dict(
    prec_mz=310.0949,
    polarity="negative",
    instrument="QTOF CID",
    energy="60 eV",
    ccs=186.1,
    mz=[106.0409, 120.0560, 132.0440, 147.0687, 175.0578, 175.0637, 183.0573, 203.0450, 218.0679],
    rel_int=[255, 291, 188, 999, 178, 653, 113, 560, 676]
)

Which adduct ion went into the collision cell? [M-H]-. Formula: C15H13N5O3. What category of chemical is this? Azoles. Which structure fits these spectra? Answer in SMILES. Cc1cn2c3c(=O)[nH]c(=O)n(C)c3nc2n1-c1cccc(O)c1. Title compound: 8-(3-hydroxyphenyl)-1,7-dimethyl-1H,2H,3H,4H,8H-imidazo[1,2-g]purine-2,4-dione.
